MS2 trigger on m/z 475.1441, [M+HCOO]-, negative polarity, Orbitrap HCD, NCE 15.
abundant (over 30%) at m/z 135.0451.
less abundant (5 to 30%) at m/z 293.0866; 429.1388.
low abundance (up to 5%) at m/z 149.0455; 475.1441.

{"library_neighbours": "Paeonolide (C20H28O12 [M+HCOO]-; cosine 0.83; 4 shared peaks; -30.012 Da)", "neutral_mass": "430.1475", "formula": "C19H26O11", "neutral_losses": "CH2O2 (formic acid from the adduct) to 429.1388", "groups": "ketone, alcohol, glycoside, benzene ring", "smiles": "CC(=O)c1ccc(OC2OC(COC3OCC(O)C(O)C3O)C(O)C(O)C2O)cc1", "name": "Bungeiside C", "main_family": "Asteraceae"}
